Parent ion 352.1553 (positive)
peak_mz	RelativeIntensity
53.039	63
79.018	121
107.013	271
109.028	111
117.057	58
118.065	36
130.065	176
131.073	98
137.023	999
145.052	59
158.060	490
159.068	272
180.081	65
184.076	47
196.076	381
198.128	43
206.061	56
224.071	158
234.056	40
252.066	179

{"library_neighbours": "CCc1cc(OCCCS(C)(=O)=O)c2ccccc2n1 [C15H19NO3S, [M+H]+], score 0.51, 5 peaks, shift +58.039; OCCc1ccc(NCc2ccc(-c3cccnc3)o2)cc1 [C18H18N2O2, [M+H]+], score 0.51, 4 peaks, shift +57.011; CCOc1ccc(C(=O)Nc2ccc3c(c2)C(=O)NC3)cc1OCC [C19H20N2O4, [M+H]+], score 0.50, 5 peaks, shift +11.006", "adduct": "[M+H]+", "formula": "C21H21NO4", "precursor_ion": "C21H22NO4+", "fragments": "196.076 C13H10NO+, 159.068 C10H9NO+, 158.060 C10H8NO+, 137.023 C7H5O3+, 107.013 C6H3O2+", "rdbe": "12", "smiles": "CCCCCN1C(=O)C2(COc3cc4c(cc32)OCO4)c2ccccc21", "instrument": "Orbitrap ID-X", "collision_energy": "NCE 60"}
